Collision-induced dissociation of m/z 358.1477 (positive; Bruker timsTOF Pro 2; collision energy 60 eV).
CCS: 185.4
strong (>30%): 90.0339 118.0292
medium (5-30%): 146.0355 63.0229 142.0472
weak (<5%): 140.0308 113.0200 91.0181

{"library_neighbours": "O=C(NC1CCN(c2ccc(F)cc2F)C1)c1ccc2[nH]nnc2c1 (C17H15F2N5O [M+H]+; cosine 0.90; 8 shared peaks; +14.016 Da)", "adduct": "[M+H]+", "formula": "C18H17F2N5O", "fragments": "146.0355 C7H4N3O+, 142.0472 C7H6F2N+, 140.0308 C7H4F2N+, 90.0339 C6H4N+, 63.0229 C5H3+", "rdbe": "12", "smiles": "O=C(NCC1CCN(c2ccc(F)c(F)c2)C1)c1ccc2[nH]nnc2c1"}
